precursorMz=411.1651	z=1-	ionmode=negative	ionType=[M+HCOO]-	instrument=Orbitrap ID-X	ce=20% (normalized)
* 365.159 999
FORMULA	C18H21F3N4O
FRAGMENTS	365.159 C18H20F3N4O-
NEUTRAL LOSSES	CH2O2 (formic acid from the adduct) to 365.159
SMILES	Cn1nccc1C1CCCN(CC(=O)Nc2cccc(C(F)(F)F)c2)C1
